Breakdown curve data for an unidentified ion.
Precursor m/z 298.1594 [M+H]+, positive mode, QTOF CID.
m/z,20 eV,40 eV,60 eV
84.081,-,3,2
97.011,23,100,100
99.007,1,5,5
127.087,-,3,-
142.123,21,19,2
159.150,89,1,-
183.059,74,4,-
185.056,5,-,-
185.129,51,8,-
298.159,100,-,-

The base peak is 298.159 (C14H24N3O2S+) when the collision energy is low and 97.011 (C5H5S+) when it is high.
Q: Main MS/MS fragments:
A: 185.129 C9H17N2O2+, 183.059 C8H11N2OS+, 159.150 C8H19N2O+, 142.123 C8H16NO+, 97.011 C5H5S+
Q: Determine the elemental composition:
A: C14H23N3O2S
Q: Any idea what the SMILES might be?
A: CC1CN(CCNC(=O)NCc2cccs2)CC(C)O1
